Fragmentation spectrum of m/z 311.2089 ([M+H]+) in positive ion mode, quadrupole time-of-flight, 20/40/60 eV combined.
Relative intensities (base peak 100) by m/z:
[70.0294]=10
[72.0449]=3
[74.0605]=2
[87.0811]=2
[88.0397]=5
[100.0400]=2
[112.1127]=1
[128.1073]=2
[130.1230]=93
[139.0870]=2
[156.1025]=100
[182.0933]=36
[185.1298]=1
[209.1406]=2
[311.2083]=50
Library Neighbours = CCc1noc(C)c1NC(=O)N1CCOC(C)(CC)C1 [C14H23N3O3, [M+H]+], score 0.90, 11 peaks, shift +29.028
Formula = C15H26N4O3
Fragments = 182.0933 C8H12N3O2+; 156.1025 C8H14NO2+; 130.1230 C7H16NO+; 88.0397 C3H6NO2+; 70.0294 C3H4NO+
Smiles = N(Cc1noc(C(C)(C)C)n1)C(=O)N1CCOC(CCC)C1
